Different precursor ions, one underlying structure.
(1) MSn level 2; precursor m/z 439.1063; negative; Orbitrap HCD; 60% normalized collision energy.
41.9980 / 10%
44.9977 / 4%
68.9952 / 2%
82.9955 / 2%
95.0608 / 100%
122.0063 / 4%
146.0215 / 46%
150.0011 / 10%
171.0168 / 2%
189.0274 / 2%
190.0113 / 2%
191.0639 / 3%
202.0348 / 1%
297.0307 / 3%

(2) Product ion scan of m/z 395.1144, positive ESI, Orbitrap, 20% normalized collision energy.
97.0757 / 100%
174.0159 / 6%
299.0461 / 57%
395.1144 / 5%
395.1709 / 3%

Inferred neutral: 394.1081 from 439.1063 as [M+HCOO]-; 394.1071 from 395.1144 as [M+H]+
Suggest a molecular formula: C18H17F3N4OS
Key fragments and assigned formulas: from the [M+HCOO]- precursor, 95.0608 C5H7N2-, 41.9980 CNO-
Give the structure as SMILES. Cc1cc(C)n(C(CNC(=O)c2ccc(C(F)(F)F)nc2)c2ccsc2)n1
